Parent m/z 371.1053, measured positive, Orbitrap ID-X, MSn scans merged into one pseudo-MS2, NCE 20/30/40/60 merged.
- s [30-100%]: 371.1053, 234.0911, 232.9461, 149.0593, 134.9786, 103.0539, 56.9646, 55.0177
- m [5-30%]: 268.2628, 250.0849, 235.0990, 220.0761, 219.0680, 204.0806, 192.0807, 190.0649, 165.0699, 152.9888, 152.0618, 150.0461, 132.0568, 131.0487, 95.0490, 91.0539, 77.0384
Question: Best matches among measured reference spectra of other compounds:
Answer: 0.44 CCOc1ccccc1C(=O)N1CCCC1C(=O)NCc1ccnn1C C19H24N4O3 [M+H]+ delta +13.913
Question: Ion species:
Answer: [M+H]+
Question: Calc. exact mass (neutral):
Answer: 370.0987
Question: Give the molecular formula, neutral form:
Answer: C19H18N2O4S
Question: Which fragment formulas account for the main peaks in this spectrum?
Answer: 234.0911 C16H12NO+, 220.0761 C15H10NO+, 204.0806 C15H10N+, 192.0807 C14H10N+, 190.0649 C14H8N+, 77.0384 C6H5+, 55.0177 C3H3O+
Question: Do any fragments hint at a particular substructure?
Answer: 77.0384 = phenyl
Question: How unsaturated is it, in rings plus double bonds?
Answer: 12
Question: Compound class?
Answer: Benzenoids > Benzene and substituted derivatives > Benzenesulfonamides
Question: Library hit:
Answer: Parecoxib
Question: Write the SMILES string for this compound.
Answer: CCC(=O)NS(=O)(=O)c1ccc(-c2c(-c3ccccc3)noc2C)cc1
